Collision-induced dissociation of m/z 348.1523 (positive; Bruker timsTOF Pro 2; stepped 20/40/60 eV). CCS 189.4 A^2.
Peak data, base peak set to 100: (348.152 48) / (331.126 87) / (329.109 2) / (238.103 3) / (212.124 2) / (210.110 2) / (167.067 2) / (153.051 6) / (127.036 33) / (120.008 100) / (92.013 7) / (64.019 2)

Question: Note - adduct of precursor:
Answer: [M+H]+
Question: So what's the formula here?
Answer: C18H19F2N3O2
Question: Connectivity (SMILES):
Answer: NC(=O)c1cc(C(=O)N2CCC(Cc3ccc(F)c(F)c3)CC2)c[nH]1
